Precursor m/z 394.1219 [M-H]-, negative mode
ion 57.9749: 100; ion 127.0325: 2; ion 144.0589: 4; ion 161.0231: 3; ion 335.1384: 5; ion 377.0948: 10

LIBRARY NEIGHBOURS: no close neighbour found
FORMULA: C21H21N3O3S
FRAGMENTS: 377.0948 C21H17N2O3S-; 335.1384 C20H19N2O3-; 144.0589 C5H10N3S-; 57.9749 CNS-
NEUTRAL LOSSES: H3N (ammonia) to 377.0948
RDBE: 13
SMILES: c1cccc(C(CC(CC)=NNC(N)=S)c2c(O)c3ccccc3oc2=O)c1
NAME: 3-{3-[(aminocarbothioyl)hydrazono]-1-phenylpentyl}-4-hydroxy-2H-chromen-2-one
INSTRUMENT: Orbitrap ID-X
COLLISION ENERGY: NCE 20%
